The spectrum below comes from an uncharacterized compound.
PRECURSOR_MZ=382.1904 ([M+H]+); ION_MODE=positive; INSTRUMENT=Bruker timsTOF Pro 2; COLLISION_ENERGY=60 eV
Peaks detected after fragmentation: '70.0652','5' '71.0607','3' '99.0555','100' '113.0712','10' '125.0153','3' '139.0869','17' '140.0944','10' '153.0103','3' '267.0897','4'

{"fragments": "267.0897 C13H16ClN2O2+; 140.0944 C7H12N2O+; 139.0869 C7H11N2O+; 113.0712 C5H9N2O+; 99.0555 C4H7N2O+; 71.0607 C3H7N2+; 70.0652 C4H8N+", "diagnostic_ions": "125.0153 = chlorobenzyl, 70.0652 = pyrrolinium (proline/pyrrolidine immonium)", "formula": "C19H28ClN3O3", "rdbe": "7", "smiles": "CC1(C)COCCN1CCNC(=O)N1CCC(Oc2ccccc2Cl)C1"}
